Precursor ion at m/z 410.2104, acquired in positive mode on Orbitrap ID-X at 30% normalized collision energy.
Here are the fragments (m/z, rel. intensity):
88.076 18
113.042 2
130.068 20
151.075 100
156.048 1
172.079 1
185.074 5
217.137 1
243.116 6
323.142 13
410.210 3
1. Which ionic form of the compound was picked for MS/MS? [M+H]+
2. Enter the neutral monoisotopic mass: 409.2035
3. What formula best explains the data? C20H31N3O4S
4. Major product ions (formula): 323.142 C16H23N2O3S+; 243.116 C11H19N2O2S+; 185.074 C8H13N2OS+; 151.075 C9H11O2+; 130.068 C6H12NS+; 88.076 C4H10NO+
5. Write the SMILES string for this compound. COc1ccc(CNC(=O)NCC2(N3CCOCC3)CCSCC2)cc1OC
